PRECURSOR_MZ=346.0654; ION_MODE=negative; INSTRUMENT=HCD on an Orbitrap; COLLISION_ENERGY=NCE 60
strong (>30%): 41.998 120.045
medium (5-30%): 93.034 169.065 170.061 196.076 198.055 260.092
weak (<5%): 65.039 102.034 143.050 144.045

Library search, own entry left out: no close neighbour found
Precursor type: [M+Cl]-
Exact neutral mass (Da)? 311.0969
Which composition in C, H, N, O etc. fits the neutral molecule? C15H15F2NO4
Neutral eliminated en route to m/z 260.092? CHClF2
Which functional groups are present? carboxylic acid; amide; benzene ring
Suggested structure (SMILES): FC1(F)C2CCCOC21CNC(=O)c1cccc(C(=O)O)c1
